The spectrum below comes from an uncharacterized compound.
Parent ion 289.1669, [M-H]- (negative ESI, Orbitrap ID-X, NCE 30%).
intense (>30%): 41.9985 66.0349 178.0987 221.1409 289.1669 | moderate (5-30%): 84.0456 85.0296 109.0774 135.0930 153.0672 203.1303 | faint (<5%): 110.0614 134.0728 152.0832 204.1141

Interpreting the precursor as [M-H]- gives M = 289.1669 + 1.0073, i.e. 290.1742 Da.
With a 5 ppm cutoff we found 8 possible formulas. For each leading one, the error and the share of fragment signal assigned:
C15H22N4O2 -0.3 ppm, 100%
C12H23FN4O3 -4.3 ppm, 67%
C8H19FN10O +5.0 ppm, 90%
m/z 153.0672 fits C7H9N2O2- from C15H22N4O2 but has no sub-formula in C8H19FN10O.
Fragment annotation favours C15H22N4O2, with a -0.3 ppm error and RDBE of 7.
Fragments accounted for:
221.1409 C11H17N4O-, loss of C4H4O
203.1303 C11H15N4-, loss of C4H6O2
178.0987 C9H12N3O-, loss of C6H9NO
153.0672 C7H9N2O2-, loss of C8H12N2
135.0930 C8H11N2-, loss of C7H10N2O2
109.0774 C6H9N2-, loss of C9H12N2O2
84.0456 C4H6NO-, loss of C11H15N3O
66.0349 C4H4N-, loss of C11H17N3O2
41.9985 CNO-, loss of C14H21N3O; cyanate
Fragment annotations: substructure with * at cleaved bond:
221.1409 *N1CCN(C(=O)c2cc(C(C)C)[nH]n2)CC1
109.0774 *c1cc(C(C)C)[nH]n1
84.0456 *N(*)C(=O)C1CC1
Formula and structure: C15H22N4O2; CC(C)c1cc(C(=O)N2CCN(C(=O)C3CC3)CC2)n[nH]1
